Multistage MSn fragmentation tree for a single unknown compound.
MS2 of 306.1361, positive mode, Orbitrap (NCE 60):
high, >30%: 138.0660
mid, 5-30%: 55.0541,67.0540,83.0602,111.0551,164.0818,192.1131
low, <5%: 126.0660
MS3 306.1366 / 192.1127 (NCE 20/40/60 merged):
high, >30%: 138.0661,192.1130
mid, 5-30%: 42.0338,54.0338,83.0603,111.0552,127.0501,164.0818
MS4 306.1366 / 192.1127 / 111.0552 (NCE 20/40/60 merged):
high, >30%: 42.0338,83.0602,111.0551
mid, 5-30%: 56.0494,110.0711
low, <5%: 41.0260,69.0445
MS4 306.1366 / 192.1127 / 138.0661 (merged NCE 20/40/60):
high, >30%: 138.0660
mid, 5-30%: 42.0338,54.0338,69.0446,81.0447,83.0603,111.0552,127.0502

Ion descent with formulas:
C14H17FN5O2+, minus C4H3FN2O gives C10H14N3O+, minus C5H7N gives C5H7N2O+
C14H17FN5O2+, minus C4H3FN2O gives C10H14N3O+, minus C4H6 gives C6H8N3O+
1. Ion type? [M+H]+
2. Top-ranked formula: C14H16FN5O2
3. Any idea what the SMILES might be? Cn1ccnc(N2CCC(Oc3ncc(F)cn3)CC2)c1=O
